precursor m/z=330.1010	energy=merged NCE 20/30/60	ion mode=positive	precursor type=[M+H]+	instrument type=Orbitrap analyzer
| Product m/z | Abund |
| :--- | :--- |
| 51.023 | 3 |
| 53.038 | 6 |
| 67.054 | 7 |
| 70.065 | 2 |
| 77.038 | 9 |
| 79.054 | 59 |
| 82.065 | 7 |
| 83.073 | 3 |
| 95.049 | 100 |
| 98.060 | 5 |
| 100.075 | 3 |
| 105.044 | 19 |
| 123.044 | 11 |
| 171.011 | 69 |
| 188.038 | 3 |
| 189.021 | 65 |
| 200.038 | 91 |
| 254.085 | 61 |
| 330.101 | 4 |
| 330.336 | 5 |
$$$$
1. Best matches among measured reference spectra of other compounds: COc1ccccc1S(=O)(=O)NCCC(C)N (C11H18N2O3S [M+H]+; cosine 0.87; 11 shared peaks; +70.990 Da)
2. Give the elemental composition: C14H19NO6S
3. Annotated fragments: 254.085 C12H16NO3S+; 200.038 C8H10NO3S+; 189.021 C7H9O4S+; 171.011 C7H7O3S+; 95.049 C6H7O+
4. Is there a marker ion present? 77.038 = phenyl
5. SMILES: COc1ccccc1S(=O)(=O)N1CCC(OCC(=O)O)CC1
